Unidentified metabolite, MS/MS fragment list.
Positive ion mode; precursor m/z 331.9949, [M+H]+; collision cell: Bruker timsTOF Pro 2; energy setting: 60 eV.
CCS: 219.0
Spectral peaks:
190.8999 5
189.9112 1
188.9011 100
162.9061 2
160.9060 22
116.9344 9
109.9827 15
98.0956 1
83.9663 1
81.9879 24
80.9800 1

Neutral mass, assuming [M+H]+: 331.9949 - 1.0073 = 330.9876 Da.
Allowing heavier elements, C12H14BrNO3S fits at -0.5 ppm (RDBE 6).
My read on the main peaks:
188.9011 C5H2BrOS+, loss of C7H13NO2
160.9060 C4H2BrS+, loss of C8H13NO3
109.9827 C5H2OS+, loss of C7H13BrNO2
81.9879 C4H2S+, loss of C8H13BrNO3
Substructures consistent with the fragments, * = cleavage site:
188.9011 *C(=O)c1sccc1Br
160.9060 *c1sccc1Br
109.9827 *C(=O)c1sccc1*
81.9879 *c1ccsc1*
Assigned: 3-[1-(3-bromothiophen-2-yl)-N-cyclopropylformamido]-2-methylpropanoic acid / C12H14BrNO3S / CC(CN(C(=O)c1sccc1Br)C1CC1)C(=O)O
